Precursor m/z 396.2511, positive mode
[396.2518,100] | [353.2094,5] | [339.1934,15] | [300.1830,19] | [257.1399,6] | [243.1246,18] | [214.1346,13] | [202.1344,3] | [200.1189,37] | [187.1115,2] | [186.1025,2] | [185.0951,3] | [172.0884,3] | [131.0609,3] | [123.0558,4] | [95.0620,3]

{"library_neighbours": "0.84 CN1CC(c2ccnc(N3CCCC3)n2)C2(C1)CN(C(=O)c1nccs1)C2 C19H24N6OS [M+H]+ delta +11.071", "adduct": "[M+H]+", "formula": "C21H29N7O", "rdbe": "11", "groups": "amide; tertiary amine; pyrrolidine; imidazole; pyrimidine", "smiles": "n1cc(CC(=O)N2CC3(CN(C)CC3c3ccnc(N4CCCC4)n3)C2)n(C)c1", "instrument": "Bruker timsTOF Pro 2", "collision_energy": "stepped 20/40/60 eV", "ccs": "191.2"}
